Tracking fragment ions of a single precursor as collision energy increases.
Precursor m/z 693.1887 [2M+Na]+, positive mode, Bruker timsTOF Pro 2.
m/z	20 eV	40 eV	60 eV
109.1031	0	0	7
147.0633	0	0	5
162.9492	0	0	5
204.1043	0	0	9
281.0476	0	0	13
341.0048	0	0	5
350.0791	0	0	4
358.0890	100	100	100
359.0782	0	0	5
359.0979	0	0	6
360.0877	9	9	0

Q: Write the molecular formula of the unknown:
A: C17H18FNO3S
Q: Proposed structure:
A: COc1ccccc1C1CCN(S(=O)(=O)c2ccccc2F)C1
